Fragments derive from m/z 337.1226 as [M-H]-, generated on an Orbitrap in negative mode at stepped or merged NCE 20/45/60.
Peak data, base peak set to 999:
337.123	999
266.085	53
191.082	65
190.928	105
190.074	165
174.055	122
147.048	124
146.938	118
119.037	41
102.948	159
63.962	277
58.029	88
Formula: C16H22N2O4S
Smiles: S(=O)(=O)(Nc1ccc2c(c1)C(=O)N(C)CCO2)C1CCCCC1
